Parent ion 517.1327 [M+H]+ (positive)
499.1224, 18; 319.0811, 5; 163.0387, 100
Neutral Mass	516.1268
Formula	C25H24O12
Fragments	499.1224 C25H23O11+, 319.0811 C16H15O7+, 163.0387 C9H7O3+
Class	Organic oxygen compounds > Organooxygen compounds > Alcohols and polyols
Np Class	Shikimates and Phenylpropanoids; Phenylpropanoids (C6-C3)
Name	Dicaffeoylquinic acid
Smiles	O=C(C=Cc1ccc(O)c(O)c1)OC1CC(O)(C(=O)O)CC(OC(=O)C=Cc2ccc(O)c(O)c2)C1O
Main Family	Asteraceae
Instrument	Orbitrap ID-X
Collision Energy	NCE 15
